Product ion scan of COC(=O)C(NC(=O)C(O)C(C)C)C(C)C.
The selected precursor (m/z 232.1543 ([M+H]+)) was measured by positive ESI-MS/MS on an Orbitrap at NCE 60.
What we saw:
m/z 55.0541 (46)
m/z 72.0805 (100)
m/z 73.0645 (6)
